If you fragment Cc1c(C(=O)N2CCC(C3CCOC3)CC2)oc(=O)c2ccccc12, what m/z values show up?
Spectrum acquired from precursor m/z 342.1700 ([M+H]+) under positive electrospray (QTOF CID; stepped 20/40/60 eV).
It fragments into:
77.039 = 13 [C6H5+] / 103.055 = 69 [C8H7+] / 131.050 = 100 [C9H7O+] / 156.139 = 5 [C9H18NO+] / 159.045 = 51 [C10H7O2+] / 187.039 = 13 [C11H7O3+] / 342.171 = 89 [C20H24NO4+]
Collision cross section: 185.3
